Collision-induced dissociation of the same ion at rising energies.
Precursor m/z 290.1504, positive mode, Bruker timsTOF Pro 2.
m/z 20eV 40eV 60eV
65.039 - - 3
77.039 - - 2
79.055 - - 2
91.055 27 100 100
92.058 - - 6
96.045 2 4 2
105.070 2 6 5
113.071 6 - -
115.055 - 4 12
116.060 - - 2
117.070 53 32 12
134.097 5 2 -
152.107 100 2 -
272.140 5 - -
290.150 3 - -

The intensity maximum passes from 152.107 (C9H14NO+) at low energy to 91.055 (C7H7+) at high energy.
1. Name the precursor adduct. [M+H]+
2. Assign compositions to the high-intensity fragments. 152.107 C9H14NO+, 117.070 C9H9+, 115.055 C9H7+, 91.055 C7H7+
3. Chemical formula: C15H19N3O3
4. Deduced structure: Cc1cc(CNC(=O)NC(CO)Cc2ccccc2)on1
